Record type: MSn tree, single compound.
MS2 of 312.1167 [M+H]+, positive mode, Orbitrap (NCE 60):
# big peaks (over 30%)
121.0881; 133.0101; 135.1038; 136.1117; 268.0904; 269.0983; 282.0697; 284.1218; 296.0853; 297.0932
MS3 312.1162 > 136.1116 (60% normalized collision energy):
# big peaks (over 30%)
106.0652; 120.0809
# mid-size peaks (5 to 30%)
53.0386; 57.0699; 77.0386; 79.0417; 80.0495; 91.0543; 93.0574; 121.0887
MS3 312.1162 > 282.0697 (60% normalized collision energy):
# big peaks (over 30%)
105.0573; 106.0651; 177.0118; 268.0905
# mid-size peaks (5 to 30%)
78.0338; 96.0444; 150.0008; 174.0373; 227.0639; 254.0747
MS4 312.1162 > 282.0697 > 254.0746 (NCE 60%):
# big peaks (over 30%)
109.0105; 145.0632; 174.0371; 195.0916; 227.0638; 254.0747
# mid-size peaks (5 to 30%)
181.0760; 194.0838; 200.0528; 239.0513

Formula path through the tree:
C17H18N3OS+ -(C8H4N2OS)-> C9H14N+
C17H18N3OS+ -(C2H6)-> C15H12N3OS+ -(CO)-> C14H12N3S+
Formula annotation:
C17H17N3OS
Structure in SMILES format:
CC(C)(C)c1cc(C(=O)Nc2nc3ccccc3s2)ccn1
